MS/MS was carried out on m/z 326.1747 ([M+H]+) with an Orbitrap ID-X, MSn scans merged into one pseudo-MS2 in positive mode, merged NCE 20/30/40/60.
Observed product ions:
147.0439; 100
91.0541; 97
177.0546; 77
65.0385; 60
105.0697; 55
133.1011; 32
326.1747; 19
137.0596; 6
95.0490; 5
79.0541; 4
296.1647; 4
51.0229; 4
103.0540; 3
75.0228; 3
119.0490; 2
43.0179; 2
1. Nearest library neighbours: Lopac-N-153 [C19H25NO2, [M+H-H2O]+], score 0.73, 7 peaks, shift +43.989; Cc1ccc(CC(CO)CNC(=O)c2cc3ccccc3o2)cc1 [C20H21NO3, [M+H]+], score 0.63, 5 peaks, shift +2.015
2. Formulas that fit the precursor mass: C10H21F2N7O3 (+0.1 ppm), C20H23NO3 (-1.1 ppm), C14H29Cl2N3O (-4.1 ppm); 16 CHNOPSFCl formulas within 5 ppm
3. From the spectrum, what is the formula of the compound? C20H23NO3
4. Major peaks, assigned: 296.1647 C19H22NO2+, 177.0546 C10H9O3+, 147.0439 C9H7O2+, 137.0596 C8H9O2+, 133.1011 C10H13+, 105.0697 C8H9+, 91.0541 C7H7+, 79.0541 C6H7+
5. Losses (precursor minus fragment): CH2O (formaldehyde) to 296.1647
6. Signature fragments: 91.0541 = benzyl/tropylium
7. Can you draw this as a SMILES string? CCc1ccc(CCNC(=O)c2ccc(C3(O)COC3)cc2)cc1
